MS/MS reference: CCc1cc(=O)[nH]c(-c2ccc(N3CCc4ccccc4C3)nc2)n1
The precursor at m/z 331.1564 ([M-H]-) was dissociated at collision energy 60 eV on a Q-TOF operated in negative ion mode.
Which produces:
**ABUNDANT [> 30 %]** 212.070; 213.077; 227.095
**LESS ABUNDANT [5–30 %]** 91.030; 116.025; 185.059; 186.067; 199.074; 200.083; 210.055; 225.078; 316.133
CCS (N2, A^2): 193.8
